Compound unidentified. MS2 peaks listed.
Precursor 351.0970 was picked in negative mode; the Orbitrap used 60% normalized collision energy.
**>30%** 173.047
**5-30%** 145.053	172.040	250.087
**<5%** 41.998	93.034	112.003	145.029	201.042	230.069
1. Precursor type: [M-H]-
2. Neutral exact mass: 352.1059
3. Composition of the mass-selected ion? C19H15N2O5-
4. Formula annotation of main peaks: 250.087 C16H12NO2-, 230.069 C12H10N2O3-, 173.047 C10H7NO2-, 172.040 C10H6NO2-, 145.053 C9H7NO-, 93.034 C6H5O-, 41.998 CNO-
5. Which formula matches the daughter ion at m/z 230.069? C12H10N2O3-
6. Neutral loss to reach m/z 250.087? C3H3NO3
7. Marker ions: 41.998 = cyanate
8. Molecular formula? C19H16N2O5
9. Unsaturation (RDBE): 13
10. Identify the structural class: Amino acids, peptides, and analogues
11. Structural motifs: carboxylic acid, amide, benzene ring, pyridine
12. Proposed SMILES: Cc1nc(C(=O)NCC(=O)O)c(O)c2ccc(Oc3ccccc3)cc12
13. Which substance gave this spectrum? Roxadustat
